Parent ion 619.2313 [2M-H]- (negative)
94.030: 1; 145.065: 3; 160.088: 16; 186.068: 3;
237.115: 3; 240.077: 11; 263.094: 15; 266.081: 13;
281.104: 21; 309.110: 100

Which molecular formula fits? C15H14N6O2
Ion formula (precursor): C30H27N12O4-
Fragment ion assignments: 309.110 C15H13N6O2-
Enter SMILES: Cc1ccc(NC(=O)c2cccnc2O)cc1-n1nnnc1C
Instrument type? Bruker timsTOF Pro 2
Which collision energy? 20/40/60 eV combined
CCS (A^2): 260.2
